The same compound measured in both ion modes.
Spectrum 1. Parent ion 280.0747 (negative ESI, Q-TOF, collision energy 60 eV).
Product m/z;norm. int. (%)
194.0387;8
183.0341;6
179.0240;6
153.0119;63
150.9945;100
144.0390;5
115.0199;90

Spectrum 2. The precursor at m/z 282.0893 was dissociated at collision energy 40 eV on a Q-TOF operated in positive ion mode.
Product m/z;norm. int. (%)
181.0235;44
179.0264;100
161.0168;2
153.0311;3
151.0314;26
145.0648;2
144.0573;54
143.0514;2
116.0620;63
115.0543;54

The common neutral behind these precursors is 281.0820 from 280.0747 as [M-H]-, 281.0820 from 282.0893 as [M+H]+.
{"formula": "C14H16ClNO3", "fragments": "from the [M+H]+ precursor, 179.0264 C10H8ClO+; 151.0314 C9H8Cl+; 116.0620 C9H8+; 115.0543 C9H7+", "smiles": "CC(NC(=O)C(C)(C)O)c1cc2cc(Cl)ccc2o1"}
